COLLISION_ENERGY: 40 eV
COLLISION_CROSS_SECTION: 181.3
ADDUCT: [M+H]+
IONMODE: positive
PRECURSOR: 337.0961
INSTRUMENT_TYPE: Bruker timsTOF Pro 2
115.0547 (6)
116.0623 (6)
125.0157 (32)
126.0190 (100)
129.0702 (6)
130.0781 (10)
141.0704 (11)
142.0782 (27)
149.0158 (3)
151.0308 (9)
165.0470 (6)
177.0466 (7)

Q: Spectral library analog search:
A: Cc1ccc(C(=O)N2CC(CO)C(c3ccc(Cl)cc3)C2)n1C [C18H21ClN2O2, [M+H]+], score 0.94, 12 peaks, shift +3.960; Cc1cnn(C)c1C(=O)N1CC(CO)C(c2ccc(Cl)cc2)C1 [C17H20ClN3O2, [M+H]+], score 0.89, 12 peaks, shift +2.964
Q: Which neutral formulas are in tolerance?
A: C16H17ClN2O4 (+3.4 ppm), C15H17N2O5P (+3.9 ppm), C10H16N4O9 (-8.6 ppm); 97 CHNOPSFCl formulas within 10 ppm
Q: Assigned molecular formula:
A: C16H17ClN2O4
Q: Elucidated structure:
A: COc1cc(C(=O)N2CC(CO)C(c3ccc(Cl)cc3)C2)on1
